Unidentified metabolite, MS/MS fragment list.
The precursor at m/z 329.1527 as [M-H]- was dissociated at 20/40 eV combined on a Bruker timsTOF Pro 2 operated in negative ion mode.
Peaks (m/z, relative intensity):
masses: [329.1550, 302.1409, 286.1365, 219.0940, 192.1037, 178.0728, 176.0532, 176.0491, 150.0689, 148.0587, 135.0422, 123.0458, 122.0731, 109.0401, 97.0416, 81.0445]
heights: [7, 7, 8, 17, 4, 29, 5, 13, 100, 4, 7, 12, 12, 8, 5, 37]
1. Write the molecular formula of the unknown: C16H19FN6O
2. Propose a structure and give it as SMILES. CC(NC(=O)NC1CC1c1ccc(F)cc1)c1nnnn1C1CC1
